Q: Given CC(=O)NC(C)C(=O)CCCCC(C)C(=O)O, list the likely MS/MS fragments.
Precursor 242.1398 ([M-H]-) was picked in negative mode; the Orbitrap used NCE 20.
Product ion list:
242.1387:100 224.1283:24 112.0401:10 200.1282:7 111.0812:4
